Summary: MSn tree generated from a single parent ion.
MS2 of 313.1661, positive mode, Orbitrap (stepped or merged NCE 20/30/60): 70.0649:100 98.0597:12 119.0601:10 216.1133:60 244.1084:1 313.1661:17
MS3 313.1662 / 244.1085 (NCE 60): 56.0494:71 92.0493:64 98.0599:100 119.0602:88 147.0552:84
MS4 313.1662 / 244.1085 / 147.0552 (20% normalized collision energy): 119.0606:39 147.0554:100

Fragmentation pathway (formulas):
C17H21N4O2+, minus C4H7N gives C13H14N3O2+, minus C5H7NO gives C8H7N2O+
{"adduct": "[M+H]+", "formula": "C17H20N4O2", "smiles": "CCc1cc(=O)nc(-c2cccc(NC(=O)C3CCCN3)c2)[nH]1"}
